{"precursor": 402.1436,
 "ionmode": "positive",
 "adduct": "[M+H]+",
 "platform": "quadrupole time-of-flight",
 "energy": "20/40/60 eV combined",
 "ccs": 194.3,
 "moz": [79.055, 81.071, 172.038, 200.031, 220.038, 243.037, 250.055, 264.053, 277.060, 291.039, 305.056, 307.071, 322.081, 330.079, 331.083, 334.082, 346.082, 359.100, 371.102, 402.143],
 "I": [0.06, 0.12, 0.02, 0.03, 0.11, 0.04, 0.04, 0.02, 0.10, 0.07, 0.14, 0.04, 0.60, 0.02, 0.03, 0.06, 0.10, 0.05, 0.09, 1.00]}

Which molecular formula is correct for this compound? C21H18F3N3O2. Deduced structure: Cc1noc2nc(-c3cccc(C(F)(F)F)c3)cc(C(=O)N3CC4CC3(C)C4)c12.
